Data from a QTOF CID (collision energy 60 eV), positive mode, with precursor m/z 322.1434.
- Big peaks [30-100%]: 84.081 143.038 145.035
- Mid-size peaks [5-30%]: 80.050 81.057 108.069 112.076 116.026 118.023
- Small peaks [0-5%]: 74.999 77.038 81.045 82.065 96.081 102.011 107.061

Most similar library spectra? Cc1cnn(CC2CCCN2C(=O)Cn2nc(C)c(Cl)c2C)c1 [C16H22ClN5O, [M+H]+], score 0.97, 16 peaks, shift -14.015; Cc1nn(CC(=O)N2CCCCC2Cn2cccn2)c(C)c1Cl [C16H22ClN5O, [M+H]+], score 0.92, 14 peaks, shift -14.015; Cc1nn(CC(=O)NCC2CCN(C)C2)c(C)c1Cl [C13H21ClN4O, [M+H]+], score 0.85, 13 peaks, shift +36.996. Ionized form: [M+H]+. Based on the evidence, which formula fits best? C15H20ClN5O. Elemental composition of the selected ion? C15H21ClN5O+. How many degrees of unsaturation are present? 8. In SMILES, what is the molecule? Cc1nn(CC(=O)N2CCCC2Cn2cccn2)c(C)c1Cl.
